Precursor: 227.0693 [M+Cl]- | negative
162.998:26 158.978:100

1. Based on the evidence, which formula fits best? C8H16O5
2. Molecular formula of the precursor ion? C8H16ClO5-
3. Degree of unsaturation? 1
4. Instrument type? Orbitrap ID-X
5. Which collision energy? 15% (normalized)
